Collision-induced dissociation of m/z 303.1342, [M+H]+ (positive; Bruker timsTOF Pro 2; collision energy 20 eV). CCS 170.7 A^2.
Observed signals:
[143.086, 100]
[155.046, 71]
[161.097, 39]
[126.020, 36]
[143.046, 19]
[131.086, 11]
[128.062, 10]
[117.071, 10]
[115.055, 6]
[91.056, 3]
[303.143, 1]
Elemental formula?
C16H18N2O4
2D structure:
COc1cc(C(=O)NCC2CCOC2c2ccccc2)on1
Compound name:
3-methoxy-N-{[(2S,3R)-2-phenyloxolan-3-yl]methyl}-1,2-oxazole-5-carboxamide
